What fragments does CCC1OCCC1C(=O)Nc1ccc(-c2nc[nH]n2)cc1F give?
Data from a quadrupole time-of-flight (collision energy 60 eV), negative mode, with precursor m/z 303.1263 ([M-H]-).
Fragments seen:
Big peaks, 30-100%: 127.0300 [C8H3N2-]; 147.0372 [C8H4FN2-]; 148.0439; 176.0514 [C10H7FNO-] | Mid-size peaks, 5-30%: 121.0330 [C7H4FN-]; 128.0374 [C8H4N2-]; 156.0330; 211.0619 [C11H7N4O-]
Collision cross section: 174.7
